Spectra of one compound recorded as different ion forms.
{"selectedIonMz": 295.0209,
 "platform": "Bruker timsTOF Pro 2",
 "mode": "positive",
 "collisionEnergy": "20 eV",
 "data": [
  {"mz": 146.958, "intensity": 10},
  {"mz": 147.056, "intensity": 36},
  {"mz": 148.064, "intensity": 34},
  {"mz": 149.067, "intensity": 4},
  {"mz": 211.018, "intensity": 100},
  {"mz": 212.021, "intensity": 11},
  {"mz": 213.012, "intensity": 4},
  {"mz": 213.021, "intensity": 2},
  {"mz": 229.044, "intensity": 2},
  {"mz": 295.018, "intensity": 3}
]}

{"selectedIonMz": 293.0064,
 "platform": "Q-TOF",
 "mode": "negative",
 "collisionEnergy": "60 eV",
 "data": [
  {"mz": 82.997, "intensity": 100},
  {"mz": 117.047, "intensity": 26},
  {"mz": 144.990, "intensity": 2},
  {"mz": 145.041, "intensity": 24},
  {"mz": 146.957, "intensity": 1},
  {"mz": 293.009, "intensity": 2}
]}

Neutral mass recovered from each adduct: 294.0136 from 295.0209 as [M+H]+, 294.0137 from 293.0064 as [M-H]-.
FORMULA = C12H10N2O3S2
FRAGMENTS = from the [M-H]- precursor, 145.041 C8H5N2O-; 117.047 C7H5N2-; 82.997 C4H3S-
SMILES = O=C1NCc2cccc(NS(=O)(=O)c3cccs3)c21
